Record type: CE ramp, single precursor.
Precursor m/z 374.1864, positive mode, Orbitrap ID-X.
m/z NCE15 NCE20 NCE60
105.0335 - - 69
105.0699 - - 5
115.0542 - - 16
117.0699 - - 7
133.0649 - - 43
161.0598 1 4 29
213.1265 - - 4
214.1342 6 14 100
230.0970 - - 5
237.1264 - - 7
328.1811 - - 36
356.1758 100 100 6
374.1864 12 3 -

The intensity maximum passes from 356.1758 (C23H22N3O+) at low energy to 214.1342 (C13H16N3+) at high energy.
Q: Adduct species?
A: [M+H]+
Q: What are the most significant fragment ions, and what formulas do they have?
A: 356.1758 C23H22N3O+, 328.1811 C22H22N3+, 214.1342 C13H16N3+, 161.0598 C10H9O2+, 133.0649 C9H9O+, 115.0542 C9H7+, 105.0335 C7H5O+
Q: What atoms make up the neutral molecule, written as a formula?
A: C23H23N3O2
Q: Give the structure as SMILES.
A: O=C(CCC(=O)c1ccccc1)Nc1ccccc1-c1cn2c(n1)CCCC2
